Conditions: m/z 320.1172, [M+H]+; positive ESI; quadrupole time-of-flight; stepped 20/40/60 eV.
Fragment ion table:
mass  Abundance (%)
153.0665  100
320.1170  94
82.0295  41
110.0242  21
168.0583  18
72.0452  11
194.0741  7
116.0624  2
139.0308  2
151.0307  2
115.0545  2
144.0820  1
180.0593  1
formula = C16H18ClN3O2
smiles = Cc1cc(C(=O)NCCN2CCc3c(Cl)cccc3C2)on1
